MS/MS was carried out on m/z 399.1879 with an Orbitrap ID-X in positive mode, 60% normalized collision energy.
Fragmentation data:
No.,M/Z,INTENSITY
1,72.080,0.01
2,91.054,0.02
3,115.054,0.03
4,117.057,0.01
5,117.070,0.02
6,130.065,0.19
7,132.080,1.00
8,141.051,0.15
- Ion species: [M+H]+
- Neutral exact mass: 398.1806
- Give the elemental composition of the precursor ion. C23H25F2N2O2+
- Which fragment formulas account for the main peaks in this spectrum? 141.051 C8H7F2+; 132.080 C9H10N+; 130.065 C9H8N+; 115.054 C9H7+
- Interpret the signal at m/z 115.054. C9H7+
- If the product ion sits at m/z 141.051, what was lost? C15H18N2O2
- Neutral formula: C23H24F2N2O2
- Index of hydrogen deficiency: 12
- What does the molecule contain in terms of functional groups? amide; benzene ring; pyrrolidine
- Which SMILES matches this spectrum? O=C(C1Cc2ccccc2CN1C(=O)Cc1ccc(C(F)F)cc1)N1CCCC1
